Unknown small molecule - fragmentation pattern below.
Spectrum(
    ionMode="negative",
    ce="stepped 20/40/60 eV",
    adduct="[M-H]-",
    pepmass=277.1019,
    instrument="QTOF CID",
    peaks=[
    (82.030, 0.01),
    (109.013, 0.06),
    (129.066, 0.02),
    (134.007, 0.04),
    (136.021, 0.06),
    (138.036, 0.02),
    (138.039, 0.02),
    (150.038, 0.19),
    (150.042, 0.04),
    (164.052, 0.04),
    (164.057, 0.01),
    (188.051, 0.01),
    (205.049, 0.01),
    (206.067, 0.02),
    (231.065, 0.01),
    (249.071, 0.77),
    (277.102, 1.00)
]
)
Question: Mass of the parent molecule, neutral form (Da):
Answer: 278.1089
Question: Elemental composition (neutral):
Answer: C14H18N2O2S
Question: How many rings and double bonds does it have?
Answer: 7
Question: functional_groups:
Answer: amide; alcohol; secondary amine; thioether; benzene ring; pyrrolidine
Question: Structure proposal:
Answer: O=C(NC1CCSc2ccccc21)C1CC(O)CN1
